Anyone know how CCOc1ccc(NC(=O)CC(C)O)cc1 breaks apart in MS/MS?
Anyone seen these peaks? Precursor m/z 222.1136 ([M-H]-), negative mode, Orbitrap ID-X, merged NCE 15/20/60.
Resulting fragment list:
major, > 30 %: 41.003 [C2HO-], 107.037 [C6H5NO-], 178.087 [C10H12NO2-]
moderate, 5–30 %: 136.076 [C8H10NO-], 222.113 [C12H16NO3-]
